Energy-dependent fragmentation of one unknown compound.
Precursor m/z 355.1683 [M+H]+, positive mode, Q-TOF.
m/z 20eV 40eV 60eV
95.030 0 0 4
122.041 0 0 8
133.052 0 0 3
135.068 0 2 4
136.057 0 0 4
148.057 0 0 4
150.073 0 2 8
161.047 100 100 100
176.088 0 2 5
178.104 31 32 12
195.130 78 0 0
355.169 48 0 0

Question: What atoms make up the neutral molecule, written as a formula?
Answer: C18H19FN6O
Question: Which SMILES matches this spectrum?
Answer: c1cccn2nc(NC(=O)NC3CCCN(c4cccc(F)c4)C3)nc12
Question: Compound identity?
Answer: 1-[1-(3-fluorophenyl)piperidin-3-yl]-3-{[1,2,4]triazolo[1,5-a]pyridin-2-yl}urea
